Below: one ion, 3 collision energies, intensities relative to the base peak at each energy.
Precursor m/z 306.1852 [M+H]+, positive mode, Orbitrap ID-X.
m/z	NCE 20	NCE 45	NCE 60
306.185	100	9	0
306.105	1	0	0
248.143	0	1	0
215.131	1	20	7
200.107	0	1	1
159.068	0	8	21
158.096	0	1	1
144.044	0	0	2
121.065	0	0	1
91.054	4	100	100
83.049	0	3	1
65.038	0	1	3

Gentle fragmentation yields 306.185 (C21H24NO+) as the main ion, while stronger fragmentation makes 91.054 (C7H7+) the main ion.
Q: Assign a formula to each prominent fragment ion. 215.131 C14H17NO+; 159.068 C10H9NO+; 91.054 C7H7+
Proposed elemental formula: C21H23NO
Proposed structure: CC1(C)CC(=O)C=C(N(Cc2ccccc2)c2ccccc2)C1
Library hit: 3-(benzylanilino)-5,5-dimethyl-2-cyclohexen-1-one
